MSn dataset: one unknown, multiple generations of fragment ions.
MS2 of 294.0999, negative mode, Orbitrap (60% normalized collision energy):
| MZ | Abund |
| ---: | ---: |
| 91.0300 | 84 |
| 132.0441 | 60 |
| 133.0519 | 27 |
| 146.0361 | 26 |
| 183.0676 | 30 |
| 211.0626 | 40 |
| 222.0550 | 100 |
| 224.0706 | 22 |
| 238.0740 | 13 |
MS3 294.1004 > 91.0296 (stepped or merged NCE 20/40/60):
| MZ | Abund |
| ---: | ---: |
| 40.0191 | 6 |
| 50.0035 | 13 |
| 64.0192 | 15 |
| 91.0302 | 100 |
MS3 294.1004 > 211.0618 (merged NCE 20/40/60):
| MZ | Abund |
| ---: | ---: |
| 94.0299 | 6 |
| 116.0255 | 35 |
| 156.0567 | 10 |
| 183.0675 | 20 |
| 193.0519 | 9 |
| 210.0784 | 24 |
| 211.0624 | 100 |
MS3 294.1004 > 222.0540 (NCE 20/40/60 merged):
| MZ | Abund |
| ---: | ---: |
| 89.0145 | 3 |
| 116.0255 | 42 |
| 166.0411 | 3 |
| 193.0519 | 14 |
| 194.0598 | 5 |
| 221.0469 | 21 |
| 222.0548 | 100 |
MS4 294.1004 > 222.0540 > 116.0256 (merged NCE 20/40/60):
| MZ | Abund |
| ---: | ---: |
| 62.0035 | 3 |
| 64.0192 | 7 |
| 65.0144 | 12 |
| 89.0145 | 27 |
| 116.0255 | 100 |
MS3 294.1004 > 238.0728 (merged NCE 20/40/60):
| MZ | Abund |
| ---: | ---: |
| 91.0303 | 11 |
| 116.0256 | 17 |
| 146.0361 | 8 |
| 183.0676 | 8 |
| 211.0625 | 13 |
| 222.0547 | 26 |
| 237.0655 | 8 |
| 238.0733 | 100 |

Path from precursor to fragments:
C15H12N5O2- -(C10H9N3O2)-> C5H3N2-
C15H12N5O2- -(C3H6NO)-> C12H6N4O- -(C6H4NO)-> C6H2N3-
C15H12N5O2- -(C3H4O)-> C12H8N5O-
- What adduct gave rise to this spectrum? [M-H]-
- Top-ranked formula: C15H13N5O2
- SMILES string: CC1Oc2ccc(Nc3ncnc4[nH]ccc34)cc2NC1=O
